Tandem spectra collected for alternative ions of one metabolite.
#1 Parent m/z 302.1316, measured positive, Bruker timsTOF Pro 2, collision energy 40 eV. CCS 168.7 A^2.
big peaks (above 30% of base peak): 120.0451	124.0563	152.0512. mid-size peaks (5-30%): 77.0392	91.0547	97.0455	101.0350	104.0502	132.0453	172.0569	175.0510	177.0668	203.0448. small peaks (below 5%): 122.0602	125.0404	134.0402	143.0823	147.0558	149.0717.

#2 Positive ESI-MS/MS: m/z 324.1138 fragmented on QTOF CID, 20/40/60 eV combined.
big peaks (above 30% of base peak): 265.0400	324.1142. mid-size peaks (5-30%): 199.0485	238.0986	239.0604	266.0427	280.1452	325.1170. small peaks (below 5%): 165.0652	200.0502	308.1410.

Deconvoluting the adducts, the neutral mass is 301.1243 from 302.1316 as [M+H]+; 301.1246 from 324.1138 as [M+Na]+.
MolecularFormula: C13H17F2N3O3. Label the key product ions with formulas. from the [M+H]+ precursor, 203.0448 C10H7N2O3+, 172.0569 C8H8F2NO+, 124.0563 C7H7FN+, 101.0350 C3H5N2O2+, 91.0547 C7H7+. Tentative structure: CC(C)NC(=O)NC(=O)CNc1ccccc1OC(F)F.
